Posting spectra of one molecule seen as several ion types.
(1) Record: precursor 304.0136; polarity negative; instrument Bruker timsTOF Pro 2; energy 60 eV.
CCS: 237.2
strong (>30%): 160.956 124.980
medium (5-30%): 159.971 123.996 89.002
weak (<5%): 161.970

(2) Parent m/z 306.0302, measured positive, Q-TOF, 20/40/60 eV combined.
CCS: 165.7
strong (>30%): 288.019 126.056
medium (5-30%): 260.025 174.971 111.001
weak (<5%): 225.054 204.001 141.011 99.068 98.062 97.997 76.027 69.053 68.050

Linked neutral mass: 305.0209 from 304.0136 as [M-H]-; 305.0229 from 306.0302 as [M+H]+
Formula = C12H13Cl2NO4
Fragments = from the [M-H]- precursor, 160.956 C6H3Cl2O-, 124.980 C6H2ClO-, 89.002 C6HO-
Smiles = C(C)(CNC(=O)COc1ccc(Cl)cc1Cl)C(=O)O
